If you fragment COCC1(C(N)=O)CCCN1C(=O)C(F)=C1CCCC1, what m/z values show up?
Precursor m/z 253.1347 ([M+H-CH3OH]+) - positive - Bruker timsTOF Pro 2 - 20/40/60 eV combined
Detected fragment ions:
77.0389(24) <C6H5+> / 79.0544(29) <C6H7+> / 82.0646(4) <C5H8N+> /
97.0444(2) <C6H6F+> / 99.0605(3) <C6H8F+> / 110.0580(3) /
127.0554(18) <C7H8FO+> / 132.0811(3) <C9H10N+> / 160.1124(3) /
253.1351(100) <C13H18FN2O2+>
CCS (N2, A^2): 155.3
